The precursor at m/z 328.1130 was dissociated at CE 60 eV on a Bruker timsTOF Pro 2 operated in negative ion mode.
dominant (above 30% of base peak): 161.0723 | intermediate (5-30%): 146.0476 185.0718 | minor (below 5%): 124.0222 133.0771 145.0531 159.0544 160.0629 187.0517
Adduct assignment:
[M-H]-
Neutral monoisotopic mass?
329.1198
Q: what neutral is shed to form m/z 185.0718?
C6H9NOS
Which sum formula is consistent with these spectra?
C17H19N3O2S
SMILES:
CC(=O)Nc1c(C)ccc(NC(=O)c2cnc(C3CC3)s2)c1C
